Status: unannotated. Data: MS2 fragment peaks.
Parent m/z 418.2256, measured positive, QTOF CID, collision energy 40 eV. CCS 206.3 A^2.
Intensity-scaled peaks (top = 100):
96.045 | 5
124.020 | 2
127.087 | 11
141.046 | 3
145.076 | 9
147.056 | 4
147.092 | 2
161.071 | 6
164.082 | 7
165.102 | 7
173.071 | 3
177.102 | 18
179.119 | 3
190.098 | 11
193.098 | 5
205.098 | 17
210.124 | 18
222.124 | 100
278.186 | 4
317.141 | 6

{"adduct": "[M+H]+", "formula": "C21H28FN5O3", "groups": "amide; lactam; methoxy; pyridine; pyrazole; aryl fluoride", "smiles": "c1cc(C(=O)NCC2CC(=O)N(C(C)(C)C)C2c2cnn(CCOC)c2)c(F)cn1"}
